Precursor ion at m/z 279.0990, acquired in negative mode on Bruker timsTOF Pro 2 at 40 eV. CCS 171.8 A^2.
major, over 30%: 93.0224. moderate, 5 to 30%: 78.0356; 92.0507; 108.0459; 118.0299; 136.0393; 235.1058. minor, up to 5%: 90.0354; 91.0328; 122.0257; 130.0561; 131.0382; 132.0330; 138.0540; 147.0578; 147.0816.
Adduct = [M-H]-
Formula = C13H16N2O5
Rdbe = 7
Groups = carboxylic acid; ester; amide; methoxy; pyridine
Smiles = CCCC(NC(=O)c1cccc(C(=O)OC)n1)C(=O)O
